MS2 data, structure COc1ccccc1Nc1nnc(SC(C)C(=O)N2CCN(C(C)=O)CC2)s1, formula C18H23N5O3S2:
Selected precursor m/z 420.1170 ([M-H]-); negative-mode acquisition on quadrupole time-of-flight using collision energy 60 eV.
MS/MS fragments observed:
71.9778   24 | 89.9478   155 | 118.0301   53 | 132.0328   999 | 147.0560   77 | 172.0507   90 | 174.0132   382 | 205.9850   32 | 237.0024   32
